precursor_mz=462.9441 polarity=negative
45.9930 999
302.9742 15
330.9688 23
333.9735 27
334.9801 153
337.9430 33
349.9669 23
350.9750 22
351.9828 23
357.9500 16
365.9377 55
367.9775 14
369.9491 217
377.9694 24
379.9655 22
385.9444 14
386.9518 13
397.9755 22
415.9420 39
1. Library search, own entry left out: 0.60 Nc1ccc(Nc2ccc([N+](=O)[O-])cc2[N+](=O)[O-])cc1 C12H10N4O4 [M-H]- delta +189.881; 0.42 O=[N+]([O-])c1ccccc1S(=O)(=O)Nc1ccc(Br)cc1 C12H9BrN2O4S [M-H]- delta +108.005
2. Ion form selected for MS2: [M-H]-
3. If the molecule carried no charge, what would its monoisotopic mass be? 463.9514
4. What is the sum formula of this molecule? C13H4Cl2F6N4O4
5. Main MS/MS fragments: 415.9420 C13H2Cl2F6N3O2-; 45.9930 NO2-
6. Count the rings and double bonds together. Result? 10
7. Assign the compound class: Benzenoids > Benzene and substituted derivatives > Trifluoromethylbenzenes
8. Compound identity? Fluazinam
9. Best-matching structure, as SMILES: O=[N+]([O-])c1cc(C(F)(F)F)c(Cl)c([N+](=O)[O-])c1Nc1ncc(C(F)(F)F)cc1Cl
10. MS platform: Orbitrap ID-X
11. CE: NCE 60%
